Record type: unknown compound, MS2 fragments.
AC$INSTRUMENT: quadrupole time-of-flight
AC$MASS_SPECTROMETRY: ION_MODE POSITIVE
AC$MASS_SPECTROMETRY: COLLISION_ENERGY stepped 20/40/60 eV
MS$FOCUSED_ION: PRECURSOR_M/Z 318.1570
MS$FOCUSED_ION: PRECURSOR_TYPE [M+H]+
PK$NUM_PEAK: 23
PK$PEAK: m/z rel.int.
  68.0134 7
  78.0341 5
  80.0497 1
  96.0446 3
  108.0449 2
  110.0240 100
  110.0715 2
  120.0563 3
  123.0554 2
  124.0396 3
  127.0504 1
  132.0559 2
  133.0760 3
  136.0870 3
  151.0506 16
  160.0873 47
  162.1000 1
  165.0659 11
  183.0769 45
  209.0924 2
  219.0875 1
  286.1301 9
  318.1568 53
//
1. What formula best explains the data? C15H19N5O3
2. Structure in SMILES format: COC1CC(c2nc(C3CC3)n[nH]2)N(C(=O)c2ncoc2C)C1
